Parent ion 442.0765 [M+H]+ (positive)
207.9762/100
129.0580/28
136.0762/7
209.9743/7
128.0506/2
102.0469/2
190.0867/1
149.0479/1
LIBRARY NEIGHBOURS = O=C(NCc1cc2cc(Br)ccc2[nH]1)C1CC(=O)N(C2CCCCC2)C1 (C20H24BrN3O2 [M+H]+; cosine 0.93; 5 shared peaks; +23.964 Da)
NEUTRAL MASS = 441.0688
FORMULA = C21H20BrN3O3
FRAGMENTS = 207.9762 C9H7BrN+; 136.0762 C8H10NO+; 129.0580 C9H7N+
SMILES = c1(Br)ccc2[nH]c(CNC(=O)C3CC(=O)N(c4ccc(OC)cc4)C3)cc2c1
INSTRUMENT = Bruker timsTOF Pro 2
COLLISION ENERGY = 60 eV
CCS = 189.6
